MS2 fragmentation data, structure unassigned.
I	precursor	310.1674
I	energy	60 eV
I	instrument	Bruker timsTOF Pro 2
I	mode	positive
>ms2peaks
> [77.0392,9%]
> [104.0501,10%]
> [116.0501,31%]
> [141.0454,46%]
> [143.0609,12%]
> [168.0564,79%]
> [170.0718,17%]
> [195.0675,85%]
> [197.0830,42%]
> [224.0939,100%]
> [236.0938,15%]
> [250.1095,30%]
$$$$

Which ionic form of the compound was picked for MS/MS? [M+H]+
Molecular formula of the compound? C17H19N5O
2D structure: COC1CCN(c2ncnc3c2ncn3-c2ccccc2)CC1
